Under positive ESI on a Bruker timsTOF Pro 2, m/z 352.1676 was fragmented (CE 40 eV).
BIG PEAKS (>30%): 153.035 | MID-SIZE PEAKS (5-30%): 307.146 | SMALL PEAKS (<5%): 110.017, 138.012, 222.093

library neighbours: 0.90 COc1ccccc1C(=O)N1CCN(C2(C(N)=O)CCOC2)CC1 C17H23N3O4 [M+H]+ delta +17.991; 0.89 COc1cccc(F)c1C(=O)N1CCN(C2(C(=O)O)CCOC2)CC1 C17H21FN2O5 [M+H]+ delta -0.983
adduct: [M+H]+
neutral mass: 351.1594
formula: C17H22FN3O4
fragments: 307.146 C16H20FN2O3+; 153.035 C8H6FO2+
rdbe: 8
groups: amide, methoxy, tertiary amine, benzene ring, piperazine, aryl fluoride
smiles: COc1cccc(F)c1C(=O)N1CCN(C2(C(N)=O)CCOC2)CC1
